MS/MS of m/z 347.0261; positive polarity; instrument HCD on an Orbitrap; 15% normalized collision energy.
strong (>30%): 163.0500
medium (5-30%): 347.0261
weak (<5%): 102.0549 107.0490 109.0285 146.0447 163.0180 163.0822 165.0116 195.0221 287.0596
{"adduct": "[M+H]+", "neutral_mass": "346.0194", "candidate_formulas": "C9H2F4N8O3 (+0.6 ppm), C14H10N4O3S2 (-1.8 ppm), C9H10F3N2O7P (+3.0 ppm), C14H7F5N2OS (-3.2 ppm); 73 CHNOPSFCl formulas within 5 ppm", "formula": "C14H10N4O3S2", "fragments": "163.0500 C8H7N2O2+", "smiles": "Cc1ccc(-c2nnc(CSc3nnc(-c4cccs4)o3)o2)o1"}
